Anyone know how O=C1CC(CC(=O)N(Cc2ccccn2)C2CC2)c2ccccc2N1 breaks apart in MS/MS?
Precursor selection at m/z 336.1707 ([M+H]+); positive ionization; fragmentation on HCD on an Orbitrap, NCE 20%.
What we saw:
149.107;1.00 336.171;0.55 191.118;0.12
146.060;0.07
